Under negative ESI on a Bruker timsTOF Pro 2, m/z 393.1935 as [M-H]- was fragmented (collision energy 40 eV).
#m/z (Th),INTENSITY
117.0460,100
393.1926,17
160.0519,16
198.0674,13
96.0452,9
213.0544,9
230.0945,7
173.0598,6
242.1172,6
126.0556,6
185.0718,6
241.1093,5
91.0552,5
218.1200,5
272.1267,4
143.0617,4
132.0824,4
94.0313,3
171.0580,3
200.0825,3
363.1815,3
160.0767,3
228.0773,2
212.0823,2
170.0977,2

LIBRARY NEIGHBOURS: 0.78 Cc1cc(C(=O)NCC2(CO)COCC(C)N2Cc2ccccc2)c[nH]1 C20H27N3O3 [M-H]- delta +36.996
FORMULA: C22H26N4O3
FRAGMENTS: 230.0945 C12H12N3O2-; 198.0674 C11H8N3O-; 160.0519 C8H6N3O-; 117.0460 C7H5N2-; 96.0452 C5H6NO-
SMILES: Cc1ncc(C(=O)NCC2(CO)COCC(C)N2Cc2ccccc2)cc1C#N
